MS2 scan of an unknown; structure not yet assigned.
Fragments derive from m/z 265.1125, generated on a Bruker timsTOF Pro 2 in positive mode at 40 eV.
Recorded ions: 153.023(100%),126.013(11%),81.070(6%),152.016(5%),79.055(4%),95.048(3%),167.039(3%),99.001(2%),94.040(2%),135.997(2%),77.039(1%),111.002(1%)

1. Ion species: [M+H]+
2. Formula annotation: C12H16N4OS
3. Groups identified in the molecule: methoxy; thioether; imidazole; pyrimidine
4. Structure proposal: c12cncnc1nc(SCC1(COC)CCC1)[nH]2
